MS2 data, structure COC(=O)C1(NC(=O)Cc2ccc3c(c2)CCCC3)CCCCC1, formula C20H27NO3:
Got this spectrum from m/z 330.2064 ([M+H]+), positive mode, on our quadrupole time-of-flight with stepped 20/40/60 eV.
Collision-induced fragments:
98.0968, 100 <C6H12N+>; 145.1017, 65 <C11H13+>; 158.1180, 39 <C8H16NO2+>; 270.1854, 39 <C18H24NO+>; 81.0699, 13 <C6H9+>; 117.0702, 12 <C9H9+>; 330.2067, 9 <C20H28NO3+>; 298.1797, 7 <C19H24NO2+>; 141.0914, 7 <C8H13O2+>; 130.0780, 6 <C10H10+>; 105.0704, 6 <C8H9+>; 91.0546, 5 <C7H7+>; 79.0542, 4 <C6H7+>; 115.0546, 3 <C9H7+>; 109.0650, 2 <C7H9O+>; 129.0698, 2 <C10H9+>
